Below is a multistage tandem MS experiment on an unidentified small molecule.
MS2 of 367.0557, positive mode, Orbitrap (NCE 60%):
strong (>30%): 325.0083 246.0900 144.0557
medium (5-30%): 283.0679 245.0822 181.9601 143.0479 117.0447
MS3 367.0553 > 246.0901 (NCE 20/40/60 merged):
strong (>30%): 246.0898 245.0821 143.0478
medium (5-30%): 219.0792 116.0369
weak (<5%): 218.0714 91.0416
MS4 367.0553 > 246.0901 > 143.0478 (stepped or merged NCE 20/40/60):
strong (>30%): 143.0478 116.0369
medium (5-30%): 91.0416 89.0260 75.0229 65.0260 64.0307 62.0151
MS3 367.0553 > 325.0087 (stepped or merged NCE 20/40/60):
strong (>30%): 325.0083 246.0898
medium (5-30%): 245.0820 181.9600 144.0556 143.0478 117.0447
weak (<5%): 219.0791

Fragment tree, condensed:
C18H16BrN4+ -(C3H6Br)-> C15H10N4+
C18H16BrN4+ -(C3H6)-> C15H10BrN4+
- What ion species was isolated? [M+H]+
- What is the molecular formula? C18H15BrN4
- 2D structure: CCCn1c(-c2ccc(Br)cc2)nc2nc3ccccc3nc21
